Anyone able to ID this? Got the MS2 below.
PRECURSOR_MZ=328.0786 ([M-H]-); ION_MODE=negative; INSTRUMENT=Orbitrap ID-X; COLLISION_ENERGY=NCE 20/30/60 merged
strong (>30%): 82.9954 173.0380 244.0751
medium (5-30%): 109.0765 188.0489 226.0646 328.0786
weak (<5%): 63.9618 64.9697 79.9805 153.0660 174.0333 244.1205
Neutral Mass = 329.0868
Precursor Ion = C13H18N3O3S2-
Fragments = 244.0751 C9H14N3O3S-; 188.0489 C6H10N3O2S-; 173.0380 C6H9N2O2S-; 109.0765 C6H9N2-; 82.9954 C4H3S-
Formula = C13H19N3O3S2
Rdbe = 6
Groups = alcohol, sulfonamide, thiophene, pyrazole
Smiles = Cc1nn(C)c(C)c1S(=O)(=O)NCC(C)(O)c1cccs1
